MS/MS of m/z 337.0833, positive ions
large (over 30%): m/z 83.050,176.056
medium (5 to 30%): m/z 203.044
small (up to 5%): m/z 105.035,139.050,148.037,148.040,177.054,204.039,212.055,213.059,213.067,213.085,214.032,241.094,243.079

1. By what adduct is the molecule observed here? [M+H]+
2. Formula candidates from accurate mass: C13H15F3N2O3S (+1.4 ppm), C12H14F2N2O7 (-2.6 ppm), C8H19ClF2N6S2 (-2.7 ppm), C10H13F5N2O5 (+4.6 ppm), C15H13F5O3 (-7.3 ppm); 104 CHNOPSFCl formulas within 10 ppm
3. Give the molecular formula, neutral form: C13H15F3N2O3S
4. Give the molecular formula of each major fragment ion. 203.044 C8H6F3N2O+; 83.050 C5H7O+
5. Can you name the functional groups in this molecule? amide; aniline nitrogen; sulfonamide; benzene ring; trifluoromethyl
6. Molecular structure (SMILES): N(c1ccc(C(F)(F)F)cc1NC(=O)C1CCC1)S(C)(=O)=O
7. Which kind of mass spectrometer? Bruker timsTOF Pro 2
8. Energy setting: 40 eV
9. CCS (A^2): 172.0
